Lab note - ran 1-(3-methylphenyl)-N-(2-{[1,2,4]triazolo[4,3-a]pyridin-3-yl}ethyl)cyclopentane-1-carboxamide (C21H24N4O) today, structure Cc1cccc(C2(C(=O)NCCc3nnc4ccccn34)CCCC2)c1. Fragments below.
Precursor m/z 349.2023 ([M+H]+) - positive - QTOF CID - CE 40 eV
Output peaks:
high, over 30% at m/z 105.070 / 146.072 / 159.117 / 163.098.
mid, 5 to 30% at m/z 134.072 / 67.055 / 173.083 / 93.045.
